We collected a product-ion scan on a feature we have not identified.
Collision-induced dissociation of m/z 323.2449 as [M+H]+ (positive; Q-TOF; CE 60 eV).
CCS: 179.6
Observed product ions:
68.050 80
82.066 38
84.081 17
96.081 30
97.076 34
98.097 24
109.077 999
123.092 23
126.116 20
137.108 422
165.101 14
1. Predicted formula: C17H30N4O2
2. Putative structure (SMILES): CCn1nc(C)c(CC(=O)N2CCN(CC(C)O)CC2C)c1C
